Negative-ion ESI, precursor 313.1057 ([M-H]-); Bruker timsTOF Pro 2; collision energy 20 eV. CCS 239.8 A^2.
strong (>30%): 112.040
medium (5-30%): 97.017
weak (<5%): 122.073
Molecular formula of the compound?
C14H14N6O3
Formula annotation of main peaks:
112.040 C5H6NO2-
Deduced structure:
COCc1cc(C(=O)Nc2cccc(-c3nnnn3C)c2)no1
Library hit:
5-(methoxymethyl)-N-[3-(1-methyl-1H-1,2,3,4-tetrazol-5-yl)phenyl]-1,2-oxazole-3-carboxamide
